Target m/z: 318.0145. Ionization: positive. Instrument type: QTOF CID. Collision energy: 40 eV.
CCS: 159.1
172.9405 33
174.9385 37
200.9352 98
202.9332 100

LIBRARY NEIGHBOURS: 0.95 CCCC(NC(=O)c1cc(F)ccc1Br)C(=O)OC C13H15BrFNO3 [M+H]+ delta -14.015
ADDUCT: [M+H]+
FORMULA: C12H13BrFNO3
FRAGMENTS: 200.9352 C7H3BrFO+; 172.9405 C6H3BrF+
SMILES: CCC(NC(=O)c1ccc(F)c(Br)c1)C(=O)OC
NAME: methyl 2-[(3-bromo-4-fluorophenyl)formamido]butanoate
